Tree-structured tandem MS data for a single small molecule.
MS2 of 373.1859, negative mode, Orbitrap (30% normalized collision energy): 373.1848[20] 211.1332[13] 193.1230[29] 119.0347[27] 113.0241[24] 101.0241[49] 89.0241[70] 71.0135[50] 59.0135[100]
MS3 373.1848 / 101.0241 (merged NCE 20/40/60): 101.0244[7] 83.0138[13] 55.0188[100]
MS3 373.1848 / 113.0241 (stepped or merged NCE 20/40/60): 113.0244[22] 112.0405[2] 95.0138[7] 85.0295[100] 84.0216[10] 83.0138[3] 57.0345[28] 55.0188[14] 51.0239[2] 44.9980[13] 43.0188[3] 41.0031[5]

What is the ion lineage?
C18H29O8-, minus C14H24O5 gives C4H5O3-
C18H29O8-, minus C13H24O5 gives C5H5O3-
Question: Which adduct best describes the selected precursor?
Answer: [M-H]-
Question: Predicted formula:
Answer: C18H30O8
Question: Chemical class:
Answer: Fatty acyl glycosides
Question: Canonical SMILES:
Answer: CCC=CCC1C(CC(=O)O)CCC1OC1OC(CO)C(O)C(O)C1O
